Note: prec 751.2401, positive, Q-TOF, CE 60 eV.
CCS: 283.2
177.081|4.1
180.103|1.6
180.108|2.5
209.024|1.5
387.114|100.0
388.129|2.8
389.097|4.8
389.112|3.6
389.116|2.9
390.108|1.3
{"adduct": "[2M+Na]+", "formula": "C18H21FN2O3S", "groups": "methoxy; aniline nitrogen; sulfonamide; benzene ring; piperazine; aryl fluoride", "name": "1-(4-fluorophenyl)-4-(2-methoxy-5-methylbenzenesulfonyl)piperazine", "smiles": "O=S(=O)(c1cc(C)ccc1OC)N1CCN(c2ccc(F)cc2)CC1"}
